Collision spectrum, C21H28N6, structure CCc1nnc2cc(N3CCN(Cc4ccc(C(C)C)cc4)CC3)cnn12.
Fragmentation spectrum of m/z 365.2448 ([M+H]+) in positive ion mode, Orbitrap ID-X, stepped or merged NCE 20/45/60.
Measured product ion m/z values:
- 365.2448 = 82
- 190.1088 = 9
- 176.0931 = 8
- 133.1010 = 100
- 131.0853 = 5
- 118.0774 = 3
- 105.0696 = 53
- 91.0539 = 9
